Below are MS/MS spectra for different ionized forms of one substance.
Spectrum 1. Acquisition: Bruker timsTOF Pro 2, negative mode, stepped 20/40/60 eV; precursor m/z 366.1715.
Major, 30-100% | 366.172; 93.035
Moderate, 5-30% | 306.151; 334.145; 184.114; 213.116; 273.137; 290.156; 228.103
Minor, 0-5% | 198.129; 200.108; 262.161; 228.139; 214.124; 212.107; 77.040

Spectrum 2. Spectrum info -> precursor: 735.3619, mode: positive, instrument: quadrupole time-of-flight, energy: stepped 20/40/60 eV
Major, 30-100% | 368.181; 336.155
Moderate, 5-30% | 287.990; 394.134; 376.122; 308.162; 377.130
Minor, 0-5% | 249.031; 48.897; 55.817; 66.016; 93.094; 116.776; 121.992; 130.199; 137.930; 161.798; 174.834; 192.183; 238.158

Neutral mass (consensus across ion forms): 367.1788 from 366.1715 as [M-H]-, 367.1773 from 735.3619 as [2M+H]+
Question: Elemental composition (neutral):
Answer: C22H25NO4
Question: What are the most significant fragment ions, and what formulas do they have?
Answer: from the [M-H]- precursor, 334.145 C21H20NO3-, 306.151 C20H20NO2-, 213.116 C14H15NO-, 184.114 C13H14N-, 93.035 C6H5O-
Question: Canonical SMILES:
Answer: C1(NC(=O)c2ccc(COc3ccccc3)cc2)(C(=O)OC)CCCCC1
